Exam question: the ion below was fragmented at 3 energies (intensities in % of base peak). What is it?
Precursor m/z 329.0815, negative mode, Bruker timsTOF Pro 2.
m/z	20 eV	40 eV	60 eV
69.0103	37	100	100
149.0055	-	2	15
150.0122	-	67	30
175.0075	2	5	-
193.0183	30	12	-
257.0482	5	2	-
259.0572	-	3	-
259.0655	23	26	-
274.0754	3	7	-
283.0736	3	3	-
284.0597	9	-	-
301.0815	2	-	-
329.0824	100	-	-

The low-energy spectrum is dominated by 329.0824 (C16H14ClN4O2-), the high-energy spectrum by 69.0103 (C2HN2O-).
{"adduct": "[M-H]-", "fragments": "259.0655 C14H12ClN2O-, 193.0183 C9H6ClN2O-, 150.0122 C8H5ClN-, 149.0055 C8H4ClN-, 69.0103 C2HN2O-", "formula": "C16H15ClN4O2", "smiles": "C1CCC(c2ncon2)N(C(=O)c2cc3cc(Cl)ccc3[nH]2)C1", "name": "5-chloro-2-[2-(1,2,4-oxadiazol-3-yl)piperidine-1-carbonyl]-1H-indole"}
